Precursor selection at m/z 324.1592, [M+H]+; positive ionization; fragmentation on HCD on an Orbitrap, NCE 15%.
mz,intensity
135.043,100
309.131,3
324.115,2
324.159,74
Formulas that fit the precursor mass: C18H23F2NS (0.0 ppm), C20H21NO3 (-0.7 ppm), C12H23ClFN5O2 (-1.6 ppm), C13H27ClN3O2P (-3.1 ppm); 18 CHNOPSFCl formulas within 5 ppm
Elemental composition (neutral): C20H21NO3
